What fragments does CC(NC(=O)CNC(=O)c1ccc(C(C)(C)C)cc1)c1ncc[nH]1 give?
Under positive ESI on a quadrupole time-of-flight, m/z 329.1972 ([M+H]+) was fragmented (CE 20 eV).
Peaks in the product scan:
m_z = { 95.0608, 112.0873, 161.0959, 190.1219, 217.1353, 218.1187, 329.1976 };
i = { 45, 55, 22, 2, 8, 29, 100 };
assignment = ["C5H7N2+", "C5H10N3+", "C11H13O+", "C12H16NO+", "C13H17N2O+", "C13H16NO2+", "C18H25N4O2+"]
